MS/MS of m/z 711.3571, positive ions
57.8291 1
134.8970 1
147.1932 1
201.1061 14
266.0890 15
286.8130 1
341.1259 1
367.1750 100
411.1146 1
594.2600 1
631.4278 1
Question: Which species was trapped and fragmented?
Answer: [2M+Na]+
Question: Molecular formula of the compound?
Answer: C18H24N4O3
Question: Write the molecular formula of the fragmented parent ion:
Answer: C36H48N8NaO6+
Question: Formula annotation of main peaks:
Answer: 367.1750 C18H24N4NaO3+
Question: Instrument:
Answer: Bruker timsTOF Pro 2
Question: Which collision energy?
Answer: 40 eV
Question: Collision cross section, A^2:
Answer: 265.5
